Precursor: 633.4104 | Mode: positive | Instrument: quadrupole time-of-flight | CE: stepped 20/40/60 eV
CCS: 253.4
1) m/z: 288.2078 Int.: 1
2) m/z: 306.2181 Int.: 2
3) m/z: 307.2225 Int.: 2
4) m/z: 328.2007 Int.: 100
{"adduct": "[2M+Na]+", "formula": "C17H27N3O2", "smiles": "Cc1nc(C)c(C(=O)N2CCCC2(CO)CC(C)C)nc1C"}
